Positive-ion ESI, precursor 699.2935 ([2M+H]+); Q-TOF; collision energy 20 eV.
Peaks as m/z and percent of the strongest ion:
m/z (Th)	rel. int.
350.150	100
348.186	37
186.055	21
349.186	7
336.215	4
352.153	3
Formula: C20H19N3O3
Smiles: CN(C)C(=O)c1cccc(NC(=O)Cn2c(=O)ccc3ccccc32)c1
